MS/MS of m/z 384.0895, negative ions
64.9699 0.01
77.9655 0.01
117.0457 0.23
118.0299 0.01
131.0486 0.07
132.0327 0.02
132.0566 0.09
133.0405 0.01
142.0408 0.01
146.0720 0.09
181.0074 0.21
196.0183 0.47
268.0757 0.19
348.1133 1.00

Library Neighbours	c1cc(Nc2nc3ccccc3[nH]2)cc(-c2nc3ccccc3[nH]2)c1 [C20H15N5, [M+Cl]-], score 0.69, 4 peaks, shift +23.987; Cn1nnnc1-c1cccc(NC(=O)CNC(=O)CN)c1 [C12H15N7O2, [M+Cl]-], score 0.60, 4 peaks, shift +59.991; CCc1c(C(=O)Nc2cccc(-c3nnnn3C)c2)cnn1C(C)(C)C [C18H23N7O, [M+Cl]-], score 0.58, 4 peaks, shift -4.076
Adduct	[M+Cl]-
Candidate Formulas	C10H26Cl2N5O2P (-0.1 ppm), C8H22ClFN7O3P (+1.9 ppm), C15H19N5O3S (-2.2 ppm), C9H24ClN5O5S (+4.1 ppm), C10H22F3N5OS2 (-4.8 ppm); 40 CHNOPSFCl formulas within 5 ppm
Formula	C15H19N5O3S
Precursor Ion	C15H19ClN5O3S-
Smiles	CC(C)(O)CNS(=O)(=O)c1ccc(C#N)cc1NCc1ccn[nH]1
Instrument	Orbitrap ID-X, MSn scans merged into one pseudo-MS2
Collision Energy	merged NCE 15/20/40/60
